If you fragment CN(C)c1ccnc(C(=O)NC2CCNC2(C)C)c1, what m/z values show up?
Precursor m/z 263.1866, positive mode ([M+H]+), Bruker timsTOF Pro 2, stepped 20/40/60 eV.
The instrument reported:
98.0974[52] (C6H12N+)|106.0534[74] (C6H6N2+)|121.0770[544] (C7H9N2+)|148.0880[129] (C8H10N3+)|149.0717[51] (C8H9N2O+)|166.0980[186] (C8H12N3O+)|178.0983[148] (C9H12N3O+)|234.1609[127] (C13H20N3O+)|245.1768[243] (C14H21N4+)|246.1636[158] (C14H20N3O+)|263.1872[1000] (C14H23N4O+)
CCS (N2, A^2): 166.0
